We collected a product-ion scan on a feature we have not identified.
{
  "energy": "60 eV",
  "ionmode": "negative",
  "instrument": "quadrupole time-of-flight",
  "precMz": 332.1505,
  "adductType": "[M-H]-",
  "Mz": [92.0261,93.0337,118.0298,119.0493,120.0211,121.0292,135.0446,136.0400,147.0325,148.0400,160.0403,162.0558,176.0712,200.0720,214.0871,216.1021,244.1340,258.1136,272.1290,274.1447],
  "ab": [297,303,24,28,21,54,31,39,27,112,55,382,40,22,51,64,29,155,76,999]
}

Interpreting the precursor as [M-H]- gives M = 332.1505 + 1.0073, i.e. 333.1578 Da.
Taking C18H23NO5 from the 39 candidates at 10 ppm (+0.5 ppm error, RDBE 8).
Interpreting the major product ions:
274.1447 C16H20NO3-, loss of C2H2O2
258.1136 C15H16NO3-, loss of C3H6O2 (methyl acetate or propionic acid)
162.0558 C9H8NO2-, loss of C9H14O3
93.0337 C6H5O-, loss of C12H17NO4
92.0261 C6H4O-, loss of C12H18NO4
The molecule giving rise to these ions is CC1N(C(=O)c2cccc(OCC(=O)O)c2)CCC12CCOCC2 (C18H23NO5).
